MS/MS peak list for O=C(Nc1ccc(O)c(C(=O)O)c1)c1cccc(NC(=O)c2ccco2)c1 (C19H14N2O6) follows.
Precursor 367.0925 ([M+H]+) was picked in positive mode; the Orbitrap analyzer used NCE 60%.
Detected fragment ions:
214.0503 (100), 204.0660 (8), 186.0553 (32), 176.0709 (4), 168.0445 (4), 161.0599 (3), 158.0602 (47), 131.0492 (6),
130.0652 (48), 115.0543 (10), 95.0128 (41), 65.0386 (6)
